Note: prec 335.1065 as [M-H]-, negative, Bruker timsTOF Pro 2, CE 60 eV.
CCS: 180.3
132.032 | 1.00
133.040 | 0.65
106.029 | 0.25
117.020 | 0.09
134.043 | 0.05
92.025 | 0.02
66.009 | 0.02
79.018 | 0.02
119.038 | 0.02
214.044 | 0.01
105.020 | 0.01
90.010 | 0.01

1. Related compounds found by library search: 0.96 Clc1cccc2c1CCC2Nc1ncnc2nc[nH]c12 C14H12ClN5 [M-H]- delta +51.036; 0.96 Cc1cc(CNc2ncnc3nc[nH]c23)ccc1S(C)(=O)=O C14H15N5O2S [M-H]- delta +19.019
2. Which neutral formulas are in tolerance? C9H15ClF2N10 (0.0 ppm), C17H13FN6O (+0.9 ppm), C19H17ClN4 (-1.2 ppm), C8H22ClFN6O3S (-2.6 ppm), C16H26ClFS2 (-3.2 ppm); 75 CHNOPSFCl formulas within 10 ppm
3. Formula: C17H13FN6O
4. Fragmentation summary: 132.032 C5H2N5-; 117.020 C5HN4-
5. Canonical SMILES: Fc1cc(CNc2ncnc3nc[nH]c23)ccc1Oc1cccnc1
